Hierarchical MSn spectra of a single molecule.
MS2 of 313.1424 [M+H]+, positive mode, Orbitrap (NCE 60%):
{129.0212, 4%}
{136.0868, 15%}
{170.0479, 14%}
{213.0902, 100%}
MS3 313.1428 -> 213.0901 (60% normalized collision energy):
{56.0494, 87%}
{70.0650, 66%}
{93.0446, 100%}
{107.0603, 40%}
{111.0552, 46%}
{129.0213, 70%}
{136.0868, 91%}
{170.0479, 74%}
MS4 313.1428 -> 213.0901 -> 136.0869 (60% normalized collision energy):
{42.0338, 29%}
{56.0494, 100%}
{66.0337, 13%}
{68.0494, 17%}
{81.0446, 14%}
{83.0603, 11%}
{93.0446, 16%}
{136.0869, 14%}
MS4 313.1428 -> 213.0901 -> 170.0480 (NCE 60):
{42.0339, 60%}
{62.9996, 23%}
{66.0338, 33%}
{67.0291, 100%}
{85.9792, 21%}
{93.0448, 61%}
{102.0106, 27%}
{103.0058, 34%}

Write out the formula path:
C14H22ClN4O2+ -(C5H8O2)-> C9H14ClN4+ -(C2H4ClN)-> C7H10N3+
C14H22ClN4O2+ -(C5H8O2)-> C9H14ClN4+ -(C2H5N)-> C7H9ClN3+
What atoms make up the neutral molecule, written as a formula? C14H21ClN4O2
Can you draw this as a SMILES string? Cc1nc(Cl)cc(N2CCN(C(=O)OC(C)(C)C)CC2)n1
